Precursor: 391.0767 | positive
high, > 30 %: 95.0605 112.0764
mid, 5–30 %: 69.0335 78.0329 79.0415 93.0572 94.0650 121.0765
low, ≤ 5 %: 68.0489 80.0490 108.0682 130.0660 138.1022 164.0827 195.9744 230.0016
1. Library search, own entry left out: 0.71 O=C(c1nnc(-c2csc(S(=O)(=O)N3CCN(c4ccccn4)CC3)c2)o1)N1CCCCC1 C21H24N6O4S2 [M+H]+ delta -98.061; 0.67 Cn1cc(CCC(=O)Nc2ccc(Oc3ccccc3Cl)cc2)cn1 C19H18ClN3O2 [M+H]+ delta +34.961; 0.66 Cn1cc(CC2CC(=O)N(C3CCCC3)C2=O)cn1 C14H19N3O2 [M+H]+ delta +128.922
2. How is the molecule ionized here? [M+H]+
3. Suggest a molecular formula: C17H19BrN4O2
4. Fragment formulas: 121.0765 C7H9N2+; 112.0764 C6H10NO+; 95.0605 C5H7N2+; 94.0650 C6H8N+; 93.0572 C6H7N+; 79.0415 C5H5N+; 78.0329 C5H4N+; 69.0335 C4H5O+
5. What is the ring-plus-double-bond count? 10
6. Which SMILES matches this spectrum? O=C(NCCNc1ccncc1)C1CCOC1c1cncc(Br)c1
7. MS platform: Bruker timsTOF Pro 2
8. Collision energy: 60 eV
9. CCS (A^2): 183.8
